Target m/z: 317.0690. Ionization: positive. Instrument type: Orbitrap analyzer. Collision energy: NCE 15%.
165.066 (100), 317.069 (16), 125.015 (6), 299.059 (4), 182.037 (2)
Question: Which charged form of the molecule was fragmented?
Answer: [M+H]+
Question: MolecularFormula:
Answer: C16H13ClN2O3
Question: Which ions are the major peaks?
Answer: 299.059 C16H12ClN2O2+, 165.066 C8H9N2O2+, 125.015 C7H6Cl+
Question: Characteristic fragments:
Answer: 125.015 = chlorobenzyl
Question: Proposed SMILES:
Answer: O=C(Cc1ccccc1Cl)NCc1cc(-c2ccco2)on1
